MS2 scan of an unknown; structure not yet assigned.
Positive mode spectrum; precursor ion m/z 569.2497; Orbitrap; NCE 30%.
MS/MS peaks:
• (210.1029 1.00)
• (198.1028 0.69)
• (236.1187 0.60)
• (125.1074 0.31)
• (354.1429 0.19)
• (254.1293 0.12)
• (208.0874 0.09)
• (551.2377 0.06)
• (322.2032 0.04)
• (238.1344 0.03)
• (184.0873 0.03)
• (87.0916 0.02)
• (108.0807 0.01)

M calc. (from [M+H]+): 569.2497 - 1.0073 = 568.2424 Da
My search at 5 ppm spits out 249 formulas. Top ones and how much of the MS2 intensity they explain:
C25H33N10O4P +0.1 ppm, 100%
C26H33ClN10O3 -0.2 ppm, 100%
C26H32F4N6O4 +0.5 ppm, 100%
C29H31F3N6O3 +2.6 ppm, 100%
Candidates C29H31F3N6O3 and C25H33N10O4P explain the spectrum equally; C29H31F3N6O3 is correct (+2.6 ppm, RDBE 16).
Interpretation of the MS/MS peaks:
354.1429 C17H19F3N3O2+, loss of C12H13N3O
236.1187 C15H14N3+, loss of C14H18F3N3O3
210.1029 C13H12N3+, loss of C16H20F3N3O3
198.1028 C12H12N3+, loss of C17H20F3N3O3
125.1074 C7H13N2+, loss of C22H19F3N4O3
Fragment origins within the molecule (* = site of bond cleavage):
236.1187 *C1CCC(*)(c2ccc(-c3ncccn3)cn2)CC1
Compound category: Benzenoids > Benzene and substituted derivatives > Benzoic acids and derivatives
The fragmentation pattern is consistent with O=C(NCC(=O)N1CCC(NC2CCC(O)(c3ccc(-c4ncccn4)cn3)CC2)C1)c1cccc(C(F)(F)F)c1, formula C29H31F3N6O3.
